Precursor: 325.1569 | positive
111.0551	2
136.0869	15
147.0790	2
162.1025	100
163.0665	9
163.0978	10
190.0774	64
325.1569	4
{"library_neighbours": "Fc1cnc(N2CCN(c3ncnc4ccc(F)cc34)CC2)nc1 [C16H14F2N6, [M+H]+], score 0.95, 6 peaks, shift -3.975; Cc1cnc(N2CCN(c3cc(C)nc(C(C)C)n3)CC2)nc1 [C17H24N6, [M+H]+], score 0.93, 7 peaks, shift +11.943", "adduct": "[M+H]+", "formula": "C17H17FN6", "precursor_ion": "C17H18FN6+", "fragments": "190.0774 C10H9FN3+; 163.0978 C8H11N4+; 162.1025 C9H12N3+; 136.0869 C7H10N3+", "smiles": "Cc1ccnc(N2CCN(c3ncnc4cc(F)ccc34)CC2)n1", "name": "7-fluoro-4-[4-(4-methylpyrimidin-2-yl)piperazin-1-yl]quinazoline", "instrument": "Orbitrap ID-X", "collision_energy": "NCE 45%"}
